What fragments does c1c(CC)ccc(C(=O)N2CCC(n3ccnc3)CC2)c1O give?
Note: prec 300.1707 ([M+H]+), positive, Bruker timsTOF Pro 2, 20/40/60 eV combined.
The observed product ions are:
# small peaks (0-5%)
134.0372, 232.1339 [C14H18NO2+]
# mid-size peaks (5-30%)
69.0450 [C3H5N2+], 77.0389 [C6H5+], 84.0810 [C5H10N+], 91.0549 [C7H7+], 103.0549 [C8H7+]
# big peaks (30-100%)
149.0605 [C9H9O2+], 152.1189 [C8H14N3+], 300.1710 [C17H22N3O2+]
Ion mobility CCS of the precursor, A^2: 169.8
